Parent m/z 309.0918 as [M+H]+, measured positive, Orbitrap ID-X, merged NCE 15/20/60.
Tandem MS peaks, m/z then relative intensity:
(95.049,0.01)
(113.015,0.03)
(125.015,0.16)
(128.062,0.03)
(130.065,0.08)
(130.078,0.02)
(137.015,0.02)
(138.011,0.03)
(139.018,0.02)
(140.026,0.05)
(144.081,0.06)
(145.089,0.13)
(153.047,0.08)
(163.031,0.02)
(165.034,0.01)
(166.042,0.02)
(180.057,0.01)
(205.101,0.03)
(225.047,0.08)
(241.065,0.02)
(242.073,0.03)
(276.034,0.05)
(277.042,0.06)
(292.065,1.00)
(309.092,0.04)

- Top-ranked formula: C16H18Cl2N2
- Please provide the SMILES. c1cc(Cl)ccc1C(C)(N)C(C)(N)c1ccc(Cl)cc1
